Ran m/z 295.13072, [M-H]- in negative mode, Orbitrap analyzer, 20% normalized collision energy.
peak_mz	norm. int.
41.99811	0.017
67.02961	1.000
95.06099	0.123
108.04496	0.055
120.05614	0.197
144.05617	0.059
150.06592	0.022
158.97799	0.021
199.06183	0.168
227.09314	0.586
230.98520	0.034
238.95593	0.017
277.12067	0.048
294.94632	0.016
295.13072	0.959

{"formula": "C15H16N6O", "smiles": "CCc1cc(C(=O)NCc2cccnc2-n2ccnc2)n[nH]1"}
